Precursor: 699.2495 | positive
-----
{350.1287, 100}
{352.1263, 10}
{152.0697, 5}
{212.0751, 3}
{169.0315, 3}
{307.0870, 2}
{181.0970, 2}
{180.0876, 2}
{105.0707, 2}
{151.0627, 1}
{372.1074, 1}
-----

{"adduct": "[2M+H]+", "neutral_mass": "349.1209", "formula": "C15H19N5O3S", "smiles": "O=C1NCCn2c(CN(C)S(=O)(=O)c3ccccc3CC)nnc21", "instrument": "Bruker timsTOF Pro 2", "collision_energy": "stepped 20/40/60 eV", "ccs": "260.5"}
